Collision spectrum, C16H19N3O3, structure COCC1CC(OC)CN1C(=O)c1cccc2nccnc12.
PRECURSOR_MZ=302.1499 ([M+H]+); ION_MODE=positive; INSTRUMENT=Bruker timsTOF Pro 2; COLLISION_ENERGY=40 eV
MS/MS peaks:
Weak at m/z 147.0558.
Medium at m/z 102.0349.
Strong at m/z 129.0451,157.0401.
CCS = 167.1
